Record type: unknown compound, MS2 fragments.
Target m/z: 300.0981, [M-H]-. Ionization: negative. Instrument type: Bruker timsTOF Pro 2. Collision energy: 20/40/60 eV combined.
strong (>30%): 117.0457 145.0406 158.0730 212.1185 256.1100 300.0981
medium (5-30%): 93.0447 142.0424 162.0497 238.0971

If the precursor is [M-H]-, then M = 300.0981 + 1.0073 = 301.1054 Da.
Against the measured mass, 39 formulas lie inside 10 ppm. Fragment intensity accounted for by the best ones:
C15H15N3O4 -2.9 ppm, 100%
C12H16FN3O5 -6.7 ppm, 100%
C11H22F2NO2PS -7.7 ppm, 97%
C13H20NO5P -8.4 ppm, 97%
C14H20ClNO4 -9.0 ppm, 97%
Parsimony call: C15H15N3O4 (-2.9 ppm, RDBE 10) beats C12H16FN3O5, which covers the fragments equally but needs more heteroatom kinds.
Explaining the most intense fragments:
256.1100 C14H14N3O2-, loss of carbon dioxide (CO2)
212.1185 C13H14N3-, loss of C2O4
158.0730 C9H8N3-, loss of C6H6O4
145.0406 C8H5N2O-, loss of C7H9NO3
117.0457 C7H5N2-, loss of C8H9NO4
Hence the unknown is N1(C(=O)c2cnc3ccccn3c2=O)CCCC(C(=O)O)C1, corresponding to C15H15N3O4.
